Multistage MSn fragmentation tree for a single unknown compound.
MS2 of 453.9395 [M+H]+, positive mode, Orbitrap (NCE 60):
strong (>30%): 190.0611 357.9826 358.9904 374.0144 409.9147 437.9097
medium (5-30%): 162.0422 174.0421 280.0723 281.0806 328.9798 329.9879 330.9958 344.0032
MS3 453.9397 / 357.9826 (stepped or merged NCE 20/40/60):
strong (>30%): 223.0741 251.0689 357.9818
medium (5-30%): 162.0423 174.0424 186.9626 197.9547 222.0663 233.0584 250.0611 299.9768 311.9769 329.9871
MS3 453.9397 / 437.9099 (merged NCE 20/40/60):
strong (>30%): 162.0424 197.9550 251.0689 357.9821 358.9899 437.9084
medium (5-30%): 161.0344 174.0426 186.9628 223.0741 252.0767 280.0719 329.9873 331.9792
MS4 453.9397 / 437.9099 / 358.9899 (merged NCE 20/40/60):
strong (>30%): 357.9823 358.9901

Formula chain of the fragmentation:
C16H14Br2N3O3+, minus CH5Br gives C15H9BrN3O3+
C16H14Br2N3O3+, minus CH4 gives C15H10Br2N3O3+, minus Br gives C15H10BrN3O3+
formula	C16H13Br2N3O3
smiles	Oc1c(Br)cc(Nc2ncnc3cc(OC)c(OC)cc23)cc1Br
name	WHI-P97
